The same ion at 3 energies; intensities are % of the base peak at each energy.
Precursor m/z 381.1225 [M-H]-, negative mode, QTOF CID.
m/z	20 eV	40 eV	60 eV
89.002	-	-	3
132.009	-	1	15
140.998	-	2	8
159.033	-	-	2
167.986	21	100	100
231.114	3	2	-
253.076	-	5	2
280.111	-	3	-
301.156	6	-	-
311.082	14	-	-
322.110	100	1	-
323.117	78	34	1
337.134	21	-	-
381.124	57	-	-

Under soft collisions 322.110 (C16H19ClN2O3-) leads; under hard collisions 167.986 (C7H3ClNO2-) leads.
1. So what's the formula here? C18H23ClN2O5
2. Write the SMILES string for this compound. CCCC(=O)N1CCCCC1C(=O)Nc1ccc(OCC(=O)O)c(Cl)c1
